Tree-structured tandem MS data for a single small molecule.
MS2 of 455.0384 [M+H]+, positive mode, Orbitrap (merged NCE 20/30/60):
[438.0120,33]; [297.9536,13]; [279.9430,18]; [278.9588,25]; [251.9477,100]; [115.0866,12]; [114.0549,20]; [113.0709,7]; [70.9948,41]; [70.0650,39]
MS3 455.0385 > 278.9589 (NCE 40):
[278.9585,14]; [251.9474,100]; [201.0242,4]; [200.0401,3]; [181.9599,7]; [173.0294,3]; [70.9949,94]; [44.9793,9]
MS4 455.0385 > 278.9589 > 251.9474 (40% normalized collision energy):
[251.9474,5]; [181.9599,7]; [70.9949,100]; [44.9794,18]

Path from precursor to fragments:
C17H20BrN4O4S+ -(C6H12N2O4)-> C11H8BrN2S+ -(CHN)-> C10H7BrNS+
{"formula": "C17H19BrN4O4S", "smiles": "NC(=O)NCCCC(NC(=O)Cc1csc(-c2cccc(Br)c2)n1)C(=O)O"}
